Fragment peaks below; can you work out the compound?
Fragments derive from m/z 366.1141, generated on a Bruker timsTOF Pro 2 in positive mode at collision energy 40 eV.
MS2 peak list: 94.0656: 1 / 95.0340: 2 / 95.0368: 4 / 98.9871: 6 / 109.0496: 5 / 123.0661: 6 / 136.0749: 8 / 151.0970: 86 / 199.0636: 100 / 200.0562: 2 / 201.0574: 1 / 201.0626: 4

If [M+Na]+ is correct, the neutral compound is 366.1141 - 22.9892 = 343.1249 Da.
formula_candidates=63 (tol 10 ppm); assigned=C16H22FNO4S; error=-1.4 ppm; rdbe=6
Main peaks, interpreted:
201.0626 C9H12FNOS+, loss of C7H10NaO3
199.0636 C7H14NNaO2S+, loss of C9H8FO2
98.9871 C2H4NaOS+, loss of C14H18FNO3
Give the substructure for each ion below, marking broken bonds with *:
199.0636 *S(=O)C(C)C(=O)NC(C)(C)C
98.9871 *C(C)S(*)=O
Formula C16H22FNO4S - structure CC(C(=O)NC(C)(C)C)S(=O)Cc1cc(F)cc2c1OCOC2.
